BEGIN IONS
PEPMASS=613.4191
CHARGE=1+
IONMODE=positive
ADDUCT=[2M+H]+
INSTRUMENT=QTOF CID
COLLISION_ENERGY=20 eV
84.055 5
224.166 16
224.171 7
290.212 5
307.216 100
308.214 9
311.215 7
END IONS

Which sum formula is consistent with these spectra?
C16H26N4O2
Structure, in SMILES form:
CC(C)CC(NC(=O)C1CCCCC1)C(=O)Nc1cc[nH]n1
